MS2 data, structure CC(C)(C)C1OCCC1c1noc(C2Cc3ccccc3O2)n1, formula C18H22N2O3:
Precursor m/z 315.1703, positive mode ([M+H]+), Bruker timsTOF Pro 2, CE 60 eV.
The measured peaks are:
91.0548(100) C7H7+
123.0925(18) C7H11N2+
119.0499(5) C8H7O+
109.0767(5) C6H9N2+
84.0819(5)
79.0552(4) C6H7+
94.0657(4)
65.0398(4) C5H5+
106.0655(3)
108.0814(3)
67.0554(3) C5H7+
135.0925(3) C8H11N2+
77.0395(3) C6H5+
81.0710(3) C6H9+
136.0767(3) C8H10NO+
137.0840(2) C8H11NO+
CCS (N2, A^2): 173.4
